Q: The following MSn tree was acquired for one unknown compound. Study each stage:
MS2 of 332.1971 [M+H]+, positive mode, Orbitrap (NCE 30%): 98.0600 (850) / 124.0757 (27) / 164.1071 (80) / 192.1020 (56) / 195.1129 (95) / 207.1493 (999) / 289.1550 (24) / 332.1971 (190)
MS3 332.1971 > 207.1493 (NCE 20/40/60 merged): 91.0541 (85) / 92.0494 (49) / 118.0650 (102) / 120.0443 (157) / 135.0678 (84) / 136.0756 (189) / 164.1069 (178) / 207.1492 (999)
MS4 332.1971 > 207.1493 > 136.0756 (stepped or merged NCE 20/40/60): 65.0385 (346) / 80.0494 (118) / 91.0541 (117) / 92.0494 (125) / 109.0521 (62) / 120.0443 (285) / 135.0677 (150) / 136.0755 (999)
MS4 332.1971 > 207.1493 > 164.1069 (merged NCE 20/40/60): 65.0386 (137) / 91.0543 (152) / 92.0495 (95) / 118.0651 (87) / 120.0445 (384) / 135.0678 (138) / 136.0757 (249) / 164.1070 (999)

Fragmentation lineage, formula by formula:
C18H26N3O3+ -(C6H7NO2)-> C12H19N2O+ -(C4H9N)-> C8H10NO+
C18H26N3O3+ -(C6H7NO2)-> C12H19N2O+ -(C2H5N)-> C10H14NO+
Predicted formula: C18H25N3O3
Can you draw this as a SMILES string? CCOc1ccccc1N1CCN(C(=O)C2CCCC(=O)N2)CC1
